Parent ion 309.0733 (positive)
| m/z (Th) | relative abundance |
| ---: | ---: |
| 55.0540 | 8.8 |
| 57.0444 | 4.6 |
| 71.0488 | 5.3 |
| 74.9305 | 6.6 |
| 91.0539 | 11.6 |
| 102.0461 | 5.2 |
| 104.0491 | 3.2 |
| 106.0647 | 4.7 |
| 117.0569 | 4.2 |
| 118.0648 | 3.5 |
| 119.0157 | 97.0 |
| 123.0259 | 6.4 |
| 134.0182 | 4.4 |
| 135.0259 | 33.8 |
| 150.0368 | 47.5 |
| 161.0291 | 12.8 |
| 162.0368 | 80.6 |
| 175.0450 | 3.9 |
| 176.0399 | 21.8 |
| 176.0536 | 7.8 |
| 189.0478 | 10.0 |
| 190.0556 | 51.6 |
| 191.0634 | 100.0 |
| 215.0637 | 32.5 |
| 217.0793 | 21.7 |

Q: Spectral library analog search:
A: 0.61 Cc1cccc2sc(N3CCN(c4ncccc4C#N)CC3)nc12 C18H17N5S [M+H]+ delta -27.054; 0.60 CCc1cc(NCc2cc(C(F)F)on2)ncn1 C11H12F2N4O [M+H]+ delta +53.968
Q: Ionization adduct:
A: [M+H]+
Q: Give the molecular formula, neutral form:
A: C14H16N2O2S2
Q: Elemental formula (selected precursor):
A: C14H17N2O2S2+
Q: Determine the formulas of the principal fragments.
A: 191.0634 C10H11N2S+; 162.0368 C9H8NS+; 119.0157 C4H7O2S+
Q: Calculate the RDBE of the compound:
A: 8
Q: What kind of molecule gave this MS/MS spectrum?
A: Organonitrogen compounds / Amines
Q: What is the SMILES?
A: CN(c1nc(-c2ccccc2)cs1)C1CCS(=O)(=O)C1
Q: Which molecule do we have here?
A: 3-[methyl(4-phenyl(1,3-thiazol-2-yl))amino]thiolane-1,1-dione
Q: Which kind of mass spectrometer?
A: Orbitrap ID-X
Q: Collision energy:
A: 60% (normalized)
